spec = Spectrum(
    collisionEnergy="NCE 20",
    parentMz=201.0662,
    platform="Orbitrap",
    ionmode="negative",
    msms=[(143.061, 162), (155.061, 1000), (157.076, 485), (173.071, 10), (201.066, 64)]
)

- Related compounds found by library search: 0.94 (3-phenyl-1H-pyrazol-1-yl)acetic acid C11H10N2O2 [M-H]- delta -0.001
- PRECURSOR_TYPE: [M-H]-
- Monoisotopic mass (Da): 202.0742
- Based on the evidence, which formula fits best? C11H10N2O2
- Note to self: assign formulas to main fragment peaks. 157.076 C10H9N2-; 155.061 C10H7N2-; 143.061 C9H7N2-
- So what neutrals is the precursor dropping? CO2 (carbon dioxide) to 157.076; CH2O2 (formic acid (or H2O + CO)) to 155.061
- Structure, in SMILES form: O=C(O)Cn1cncc1-c1ccccc1
